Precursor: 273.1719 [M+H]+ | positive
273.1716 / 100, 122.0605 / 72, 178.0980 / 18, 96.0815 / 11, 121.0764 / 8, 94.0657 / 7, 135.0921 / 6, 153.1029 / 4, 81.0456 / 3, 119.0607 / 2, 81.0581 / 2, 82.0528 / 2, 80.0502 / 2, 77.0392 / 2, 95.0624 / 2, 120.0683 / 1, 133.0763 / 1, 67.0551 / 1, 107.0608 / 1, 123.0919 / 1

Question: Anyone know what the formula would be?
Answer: C15H20N4O
Question: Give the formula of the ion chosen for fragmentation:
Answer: C15H21N4O+
Question: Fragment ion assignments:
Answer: 178.0980 C9H12N3O+, 122.0605 C7H8NO+, 121.0764 C7H9N2+, 96.0815 C6H10N+, 94.0657 C6H8N+
Question: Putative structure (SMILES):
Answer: Cc1ccc(C(=O)NCC2CCc3nccn3C2)n1C
Question: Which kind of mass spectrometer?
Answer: Bruker timsTOF Pro 2
Question: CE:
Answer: stepped 20/40/60 eV
Question: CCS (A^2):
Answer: 166.9
